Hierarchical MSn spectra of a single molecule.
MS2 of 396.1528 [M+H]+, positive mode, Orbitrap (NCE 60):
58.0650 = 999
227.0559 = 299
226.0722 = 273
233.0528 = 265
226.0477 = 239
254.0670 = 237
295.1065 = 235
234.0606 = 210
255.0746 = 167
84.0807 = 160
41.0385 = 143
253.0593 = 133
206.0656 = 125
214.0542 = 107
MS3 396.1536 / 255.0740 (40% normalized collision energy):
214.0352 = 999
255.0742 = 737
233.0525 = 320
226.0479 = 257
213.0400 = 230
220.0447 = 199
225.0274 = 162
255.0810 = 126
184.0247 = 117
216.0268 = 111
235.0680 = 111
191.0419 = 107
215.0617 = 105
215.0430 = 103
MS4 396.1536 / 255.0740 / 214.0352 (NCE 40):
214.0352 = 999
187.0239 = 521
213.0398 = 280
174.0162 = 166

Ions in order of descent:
C19H21F3N3O3+, minus C7H11NO2 gives C12H10F3N2O+, minus C3H5 gives C9H5F3N2O+
FORMULA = C19H20F3N3O3
CLASS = Quinolines and derivatives / Quinoline carboxylic acids
SMILES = CC1CN(c2c(F)c(F)c3c(=O)c(C(=O)O)cn(C4CC4)c3c2F)CC(C)N1
NAME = Orbifloxacin
